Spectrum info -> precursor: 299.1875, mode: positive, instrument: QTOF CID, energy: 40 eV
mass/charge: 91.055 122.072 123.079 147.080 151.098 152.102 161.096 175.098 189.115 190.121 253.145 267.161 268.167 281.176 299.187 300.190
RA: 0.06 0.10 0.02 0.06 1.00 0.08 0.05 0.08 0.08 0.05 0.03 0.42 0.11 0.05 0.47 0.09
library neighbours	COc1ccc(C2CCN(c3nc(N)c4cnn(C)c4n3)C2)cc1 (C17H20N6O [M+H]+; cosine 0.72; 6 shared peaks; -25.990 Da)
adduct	[M+H]+
formula	C17H22N4O
groups	alcohol; benzene ring; pyrrolidine; pyrimidine
smiles	CN(C)c1nccc(N2CCC(CO)(c3ccccc3)C2)n1
